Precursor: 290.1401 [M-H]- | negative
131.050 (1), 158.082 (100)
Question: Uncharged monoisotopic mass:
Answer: 291.1471
Question: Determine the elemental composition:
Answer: C16H21NO4
Question: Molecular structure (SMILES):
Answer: Cc1cccc(CC(=O)N(CC(=O)O)C2CCOCC2)c1
Question: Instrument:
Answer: Bruker timsTOF Pro 2
Question: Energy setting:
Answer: stepped 20/40/60 eV
Question: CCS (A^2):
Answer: 174.3
